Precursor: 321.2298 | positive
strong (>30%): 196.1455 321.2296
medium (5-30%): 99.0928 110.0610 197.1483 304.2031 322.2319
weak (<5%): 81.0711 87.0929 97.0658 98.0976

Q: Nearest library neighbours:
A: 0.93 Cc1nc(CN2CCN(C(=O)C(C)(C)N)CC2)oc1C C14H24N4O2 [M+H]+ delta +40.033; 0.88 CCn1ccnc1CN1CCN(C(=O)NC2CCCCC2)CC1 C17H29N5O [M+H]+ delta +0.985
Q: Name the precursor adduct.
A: [M+H]+
Q: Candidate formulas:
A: C15H33N2O3P (-1.1 ppm), C17H28N4O2 (+4.1 ppm), C14H32N4O2S (-6.5 ppm), C22H28N2 (-8.5 ppm); 12 CHNOPSFCl formulas within 10 ppm
Q: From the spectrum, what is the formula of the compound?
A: C17H28N4O2
Q: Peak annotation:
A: 196.1455 C10H18N3O+, 110.0610 C6H8NO+, 99.0928 C5H11N2+
Q: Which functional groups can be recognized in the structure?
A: amide; primary amine; tertiary amine; piperazine
Q: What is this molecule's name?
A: 1-(1-{4-[(4,5-dimethyl-1,3-oxazol-2-yl)methyl]piperazine-1-carbonyl}cyclopentyl)methanamine
Q: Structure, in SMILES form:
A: Cc1nc(CN2CCN(C(=O)C3(CN)CCCC3)CC2)oc1C
Q: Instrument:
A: Bruker timsTOF Pro 2
Q: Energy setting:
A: stepped 20/40/60 eV
